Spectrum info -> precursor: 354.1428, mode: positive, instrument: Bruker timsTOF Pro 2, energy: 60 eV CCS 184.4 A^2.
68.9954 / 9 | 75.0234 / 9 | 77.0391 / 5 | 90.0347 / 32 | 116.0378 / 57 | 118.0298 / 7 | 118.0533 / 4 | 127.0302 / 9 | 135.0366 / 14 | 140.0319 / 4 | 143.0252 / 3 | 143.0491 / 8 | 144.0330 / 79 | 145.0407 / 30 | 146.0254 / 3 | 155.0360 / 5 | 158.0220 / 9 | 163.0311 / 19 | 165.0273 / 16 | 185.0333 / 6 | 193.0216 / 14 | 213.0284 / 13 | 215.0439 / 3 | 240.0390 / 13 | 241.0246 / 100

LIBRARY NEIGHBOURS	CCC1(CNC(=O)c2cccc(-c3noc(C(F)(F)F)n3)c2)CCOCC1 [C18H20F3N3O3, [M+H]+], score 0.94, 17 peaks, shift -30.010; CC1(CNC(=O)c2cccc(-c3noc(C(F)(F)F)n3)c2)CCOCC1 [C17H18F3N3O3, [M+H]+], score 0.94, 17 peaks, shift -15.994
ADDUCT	[M+H]+
CANDIDATE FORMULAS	C17H18F3N3O2 (+1.2 ppm), C9H22F3N5O4S (+3.0 ppm), C13H25FN3O3PS (+4.8 ppm), C13H25Cl2N5O2 (-8.5 ppm), C8H22ClF2N7O4 (-9.8 ppm); 68 CHNOPSFCl formulas within 10 ppm
FORMULA	C17H18F3N3O2
FRAGMENTS	240.0390 C10H5F3N3O+; 213.0284 C9H4F3N2O+; 143.0491 C10H7O+; 75.0234 C6H3+; 68.9954 CF3+
RDBE	9
SMILES	c1cc(C(=O)N(C(C)C)C2CCC2)ccc1-c1noc(C(F)(F)F)n1
